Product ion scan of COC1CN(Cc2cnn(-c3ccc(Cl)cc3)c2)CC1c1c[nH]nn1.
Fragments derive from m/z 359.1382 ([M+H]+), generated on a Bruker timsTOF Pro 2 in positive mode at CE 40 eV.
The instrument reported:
Big peaks:
191.038 [C10H8ClN2+]
Mid-size peaks:
155.061 [C10H7N2+]; 162.011 [C9H5ClN+]; 164.027
